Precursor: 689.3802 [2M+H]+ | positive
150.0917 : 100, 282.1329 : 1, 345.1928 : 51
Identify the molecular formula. C18H24N4O3
Looking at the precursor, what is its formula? C36H49N8O6+
Fragmentation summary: 345.1928 C18H25N4O3+; 150.0917 C9H12NO+
Which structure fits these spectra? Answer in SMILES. c1(C23COCC2CN(C(=O)c2cc(C)n(CC)c2C)C3)nnc(C)o1
Which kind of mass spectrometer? Bruker timsTOF Pro 2
CE: 20/40/60 eV combined
Collision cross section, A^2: 259.1
